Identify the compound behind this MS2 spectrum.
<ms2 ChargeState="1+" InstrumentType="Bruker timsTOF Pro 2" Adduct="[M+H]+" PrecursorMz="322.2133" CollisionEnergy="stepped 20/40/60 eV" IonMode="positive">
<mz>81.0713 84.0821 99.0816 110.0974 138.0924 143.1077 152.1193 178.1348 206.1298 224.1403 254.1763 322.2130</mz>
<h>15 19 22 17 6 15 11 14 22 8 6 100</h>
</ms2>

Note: [M+H]+ assumed; M = 322.2133 - 1.0073 = 321.2060 Da.
Within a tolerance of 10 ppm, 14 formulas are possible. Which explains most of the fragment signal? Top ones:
C10H27N9OS +0.3 ppm, 67%
C17H27N3O3 +2.4 ppm, 100%
C11H28N7O2P +5.6 ppm, 91%
C10H24FN9O2 +7.2 ppm, 91%
Record: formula C17H27N3O3; mass accuracy +2.4 ppm; RDBE 6; chosen by fragment support.
Main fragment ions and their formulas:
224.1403 C11H18N3O2+, loss of C6H10O
206.1298 C11H16N3O+, loss of C6H12O2
178.1348 C10H16N3+, loss of C7H12O3
152.1193 C8H14N3+, loss of C9H14O3
143.1077 C8H15O2+, loss of C9H13N3O
110.0974 C7H12N+, loss of C10H16N2O3
99.0816 C6H11O+, loss of C11H17N3O2
84.0821 C5H10N+, loss of C12H18N2O3; tetrahydropyridinium (piperidine type)
81.0713 C6H9+, loss of C11H19N3O3
Top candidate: 2-[(oxan-2-yl)methoxy]-1-[3-(1H-pyrazol-1-yl)piperidin-1-yl]propan-1-one, C17H27N3O3, SMILES CC(OCC1CCCCO1)C(=O)N1CCCC(n2cccn2)C1
